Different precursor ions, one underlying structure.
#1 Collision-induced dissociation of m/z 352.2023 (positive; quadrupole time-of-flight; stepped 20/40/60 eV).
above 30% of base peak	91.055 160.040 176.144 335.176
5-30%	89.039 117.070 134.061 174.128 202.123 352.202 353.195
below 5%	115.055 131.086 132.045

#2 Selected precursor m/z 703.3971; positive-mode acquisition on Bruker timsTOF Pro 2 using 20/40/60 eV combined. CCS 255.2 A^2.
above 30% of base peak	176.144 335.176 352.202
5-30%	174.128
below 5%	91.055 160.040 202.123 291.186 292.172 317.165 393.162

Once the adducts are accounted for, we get 351.1950 from 352.2023 as [M+H]+, 351.1949 from 703.3971 as [2M+H]+.
Formula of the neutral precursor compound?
C21H25N3O2
What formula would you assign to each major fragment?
from the [M+H]+ precursor, 335.176 C21H23N2O2+; 176.144 C12H18N+; 160.040 C9H6NO2+; 117.070 C9H9+; 91.055 C7H7+
Structure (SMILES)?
NC(=O)c1cccc(CNC(=O)N2CCCC(Cc3ccccc3)C2)c1
